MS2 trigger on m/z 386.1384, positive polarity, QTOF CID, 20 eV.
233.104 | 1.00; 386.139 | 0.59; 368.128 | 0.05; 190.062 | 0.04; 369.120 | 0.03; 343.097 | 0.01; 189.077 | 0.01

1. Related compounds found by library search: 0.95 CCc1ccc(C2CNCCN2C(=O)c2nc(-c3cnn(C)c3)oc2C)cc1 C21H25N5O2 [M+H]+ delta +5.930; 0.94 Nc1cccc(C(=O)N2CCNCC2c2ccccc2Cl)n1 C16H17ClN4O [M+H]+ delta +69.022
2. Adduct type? [M+H]+
3. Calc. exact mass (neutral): 385.1306
4. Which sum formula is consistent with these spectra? C19H20ClN5O2
5. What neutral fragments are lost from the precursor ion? H2O (water) to 368.128
6. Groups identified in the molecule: amide, secondary amine, benzene ring, piperazine, pyrazole, aryl chloride
7. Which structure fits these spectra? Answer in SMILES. c1(Cl)cccc(C2CNCCN2C(=O)c2nc(-c3cnn(C)c3)oc2C)c1
